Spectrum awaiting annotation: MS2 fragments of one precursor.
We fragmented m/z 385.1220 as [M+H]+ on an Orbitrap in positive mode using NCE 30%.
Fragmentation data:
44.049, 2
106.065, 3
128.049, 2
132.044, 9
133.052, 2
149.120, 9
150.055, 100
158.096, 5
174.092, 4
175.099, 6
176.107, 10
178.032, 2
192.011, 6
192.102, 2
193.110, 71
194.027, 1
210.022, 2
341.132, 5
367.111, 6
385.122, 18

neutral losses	H2O (water) to 367.111
formula	C20H20N2O4S
smiles	c1(S(=O)(=O)N(CCCC)c2ccccc2C(=O)O)cccc2cccnc12
